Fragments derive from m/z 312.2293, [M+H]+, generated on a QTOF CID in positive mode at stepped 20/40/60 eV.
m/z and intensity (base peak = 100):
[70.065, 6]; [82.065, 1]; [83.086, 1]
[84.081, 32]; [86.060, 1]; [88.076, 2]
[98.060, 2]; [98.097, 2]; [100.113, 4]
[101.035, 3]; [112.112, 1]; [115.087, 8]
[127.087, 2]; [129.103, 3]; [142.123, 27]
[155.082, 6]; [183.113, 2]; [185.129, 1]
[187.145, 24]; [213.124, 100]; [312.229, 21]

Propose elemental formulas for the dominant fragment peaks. 213.124 C10H17N2O3+; 187.145 C9H19N2O2+; 155.082 C7H11N2O2+; 142.123 C8H16NO+; 115.087 C5H11N2O+; 100.113 C6H14N+; 84.081 C5H10N+; 70.065 C4H8N+
For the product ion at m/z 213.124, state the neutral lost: C6H13N
Formula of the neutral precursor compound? C16H29N3O3
Rings/DBs: 4
Which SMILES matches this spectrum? CC1COC(C)(C)CN1CC(=O)NC(=O)NC1CCCCC1
So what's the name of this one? 1-cyclohexyl-3-{2-[(5S)-2,2,5-trimethylmorpholin-4-yl]acetyl}urea
